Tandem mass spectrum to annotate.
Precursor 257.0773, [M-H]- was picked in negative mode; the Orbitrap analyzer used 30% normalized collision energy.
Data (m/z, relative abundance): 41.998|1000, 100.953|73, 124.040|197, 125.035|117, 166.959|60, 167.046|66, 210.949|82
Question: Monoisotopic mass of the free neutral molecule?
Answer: 258.0852
Question: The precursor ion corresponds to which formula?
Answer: C10H13N2O6-
Question: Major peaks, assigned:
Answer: 167.046 C7H7N2O3-; 125.035 C5H5N2O2-; 124.040 C6H6NO2-; 41.998 CNO-
Question: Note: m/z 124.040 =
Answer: C6H6NO2-
Question: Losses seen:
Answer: C5H8O4 (an anhydropentose) to 125.035
Question: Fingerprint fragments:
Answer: 41.998 = cyanate
Question: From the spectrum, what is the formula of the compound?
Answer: C10H14N2O6
Question: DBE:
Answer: 5
Question: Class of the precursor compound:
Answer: Pyrimidine nucleosides
Question: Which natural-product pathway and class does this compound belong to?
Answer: Carbohydrates / Nucleosides / Pyrimidine nucleos(t)ides
Question: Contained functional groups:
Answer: alcohol; pyrimidine
Question: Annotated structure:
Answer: Cc1cn(C2OC(CO)C(O)C2O)c(=O)[nH]c1=O
Question: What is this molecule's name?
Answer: 5-Methyluridine
Question: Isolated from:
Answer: Ctenodiscus crispatus
